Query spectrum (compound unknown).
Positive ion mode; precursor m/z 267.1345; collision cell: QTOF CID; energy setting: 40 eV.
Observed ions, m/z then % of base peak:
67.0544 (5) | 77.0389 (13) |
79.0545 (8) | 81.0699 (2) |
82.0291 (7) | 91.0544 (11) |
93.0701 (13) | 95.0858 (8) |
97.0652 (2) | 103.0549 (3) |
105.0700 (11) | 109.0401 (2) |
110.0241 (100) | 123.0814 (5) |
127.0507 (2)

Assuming [M+H]+, subtracting the adduct gives 267.1345 - 1.0073 = 266.1272 Da for the neutral.
A 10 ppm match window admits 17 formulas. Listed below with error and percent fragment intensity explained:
C13H18N2O4 +2.1 ppm, 100%
C14H14N6 -2.9 ppm, 44%
C11H15FN6O -7.2 ppm, 100%
C13H19ClN4 -9.8 ppm, 44%
Coverage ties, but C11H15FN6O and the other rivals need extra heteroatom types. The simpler C13H18N2O4 is right (+2.1 ppm; RDBE 6).
Explained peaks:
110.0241 C5H4NO2+, loss of C8H15NO2
105.0700 C8H9+, loss of C5H10N2O4
95.0858 C7H11+, loss of C6H8N2O4
93.0701 C7H9+, loss of C6H10N2O4
91.0544 C7H7+, loss of C6H12N2O4
79.0545 C6H7+, loss of C7H12N2O4
77.0389 C6H5+, loss of C7H14N2O4
Substructures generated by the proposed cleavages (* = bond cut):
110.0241 *C(=O)c1coc(C)n1
In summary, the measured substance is Cc1nc(C(=O)NC2CC(O)C23CCOCC3)co1, of composition C13H18N2O4.
